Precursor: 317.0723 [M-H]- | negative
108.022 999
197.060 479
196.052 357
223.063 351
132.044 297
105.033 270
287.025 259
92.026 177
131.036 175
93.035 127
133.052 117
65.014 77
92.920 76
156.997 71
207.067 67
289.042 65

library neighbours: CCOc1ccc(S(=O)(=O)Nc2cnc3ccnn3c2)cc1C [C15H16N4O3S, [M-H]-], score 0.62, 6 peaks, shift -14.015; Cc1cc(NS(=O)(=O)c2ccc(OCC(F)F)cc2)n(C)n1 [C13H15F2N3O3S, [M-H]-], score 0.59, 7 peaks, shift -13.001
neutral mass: 318.0787
formula: C14H14N4O3S
precursor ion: C14H13N4O3S-
smiles: CCOc1ccccc1S(=O)(=O)Nc1cnc2ccnn2c1
instrument: Orbitrap ID-X
collision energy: 60% (normalized)
